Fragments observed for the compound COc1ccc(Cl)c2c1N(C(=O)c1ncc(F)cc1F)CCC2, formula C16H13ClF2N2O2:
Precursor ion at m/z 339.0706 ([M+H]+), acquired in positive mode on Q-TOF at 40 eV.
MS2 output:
Major, over 30%	114.0154 142.0102 182.0371 197.0607
Moderate, 5 to 30%	132.0259 196.0527 224.0483
Minor, up to 5%	146.0602 147.0674 160.0756 161.0838 288.0719
